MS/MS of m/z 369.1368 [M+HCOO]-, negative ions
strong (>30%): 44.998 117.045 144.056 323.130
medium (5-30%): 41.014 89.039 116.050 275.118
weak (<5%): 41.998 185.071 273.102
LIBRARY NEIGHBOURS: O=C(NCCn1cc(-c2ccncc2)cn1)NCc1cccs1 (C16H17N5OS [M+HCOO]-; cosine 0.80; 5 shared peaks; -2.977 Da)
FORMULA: C18H17FN4O
DIAGNOSTIC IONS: 41.998 = cyanate
GROUPS: amide, benzene ring, aryl fluoride
SMILES: O=C(NCCn1cc(-c2ccccc2)nn1)c1cccc(C)c1F
INSTRUMENT: Orbitrap ID-X, MSn scans merged into one pseudo-MS2
COLLISION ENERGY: merged NCE 15/20/40/60
